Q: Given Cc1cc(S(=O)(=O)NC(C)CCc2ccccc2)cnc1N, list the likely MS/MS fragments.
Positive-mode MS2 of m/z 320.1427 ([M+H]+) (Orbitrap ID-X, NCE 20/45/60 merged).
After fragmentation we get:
80.0491 / 14 | 91.0539 / 13 (C7H7+) | 92.0492 / 5 (C6H6N+) | 107.0601 / 8 (C6H7N2+) | 108.0679 / 59 (C6H8N2+) | 125.0707 / 10 | 148.1119 / 5 (C10H14N+) | 171.0222 / 15 (C6H7N2O2S+) | 188.0489 / 100 (C6H10N3O2S+) | 189.0329 / 4 | 320.1425 / 83 (C16H22N3O2S+)
